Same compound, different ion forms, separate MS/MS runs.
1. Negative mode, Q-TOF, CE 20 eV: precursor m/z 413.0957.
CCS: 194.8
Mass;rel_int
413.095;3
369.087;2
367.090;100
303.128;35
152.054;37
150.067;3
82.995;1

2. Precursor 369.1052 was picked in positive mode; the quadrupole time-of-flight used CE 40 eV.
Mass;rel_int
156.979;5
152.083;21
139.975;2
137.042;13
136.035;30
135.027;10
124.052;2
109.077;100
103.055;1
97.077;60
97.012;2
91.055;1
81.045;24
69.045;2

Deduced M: 368.0975 from 413.0957 as [M+HCOO]-; 368.0979 from 369.1052 as [M+H]+.
Top-ranked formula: C15H20N4O3S2
What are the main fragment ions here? from the [M+H]+ precursor, 152.083 C7H10N3O+, 136.035 C8H8S+, 109.077 C6H9N2+, 97.077 C5H9N2+, 81.045 C4H5N2+
What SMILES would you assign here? C(=O)(NCc1cnn(CC)c1)NC1CC(C)S(=O)(=O)c2sccc21
